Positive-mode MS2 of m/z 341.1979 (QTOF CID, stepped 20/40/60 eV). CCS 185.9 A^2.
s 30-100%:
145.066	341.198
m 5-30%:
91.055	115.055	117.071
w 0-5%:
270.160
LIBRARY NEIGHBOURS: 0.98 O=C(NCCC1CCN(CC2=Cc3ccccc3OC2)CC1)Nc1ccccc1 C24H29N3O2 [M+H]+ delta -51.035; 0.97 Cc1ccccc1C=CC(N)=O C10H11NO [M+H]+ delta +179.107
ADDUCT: [M+H]+
NEUTRAL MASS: 340.1899
CANDIDATE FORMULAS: C16H25FN4O3 (-1.3 ppm), C19H24N4O2 (+2.1 ppm), C17H29N2O3P (-2.8 ppm), C9H22F2N10O2 (+3.2 ppm), C12H29FN6S2 (+8.0 ppm); 39 CHNOPSFCl formulas within 10 ppm
FORMULA: C19H24N4O2
FRAGMENTS: 145.066 C10H9O+, 117.071 C9H9+, 115.055 C9H7+, 91.055 C7H7+
SMILES: CC(C)c1n[nH]c(C2CN(C(=O)c3ccc4c(c3)CCC4)CCO2)n1
